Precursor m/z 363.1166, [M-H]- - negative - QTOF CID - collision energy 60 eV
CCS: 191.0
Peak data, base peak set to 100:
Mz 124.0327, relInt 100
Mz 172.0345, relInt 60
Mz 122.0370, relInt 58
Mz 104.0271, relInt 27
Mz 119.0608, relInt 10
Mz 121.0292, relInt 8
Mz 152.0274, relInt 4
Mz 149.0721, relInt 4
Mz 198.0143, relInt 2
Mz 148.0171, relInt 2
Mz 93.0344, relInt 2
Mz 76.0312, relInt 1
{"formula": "C18H18F2N2O4", "smiles": "O(C)c1ccc(CC(=O)Nc2cnc3c(c2)COCC3)cc1OC(F)F"}
